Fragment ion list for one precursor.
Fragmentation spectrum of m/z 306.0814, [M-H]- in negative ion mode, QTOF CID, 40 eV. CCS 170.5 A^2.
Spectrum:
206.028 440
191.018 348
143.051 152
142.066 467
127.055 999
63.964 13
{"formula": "C15H17NO4S", "smiles": "CC(C)C(NS(=O)(=O)c1ccc2ccccc2c1)C(=O)O", "name": "(2S)-3-methyl-2-(naphthalene-2-sulfonamido)butanoic acid"}
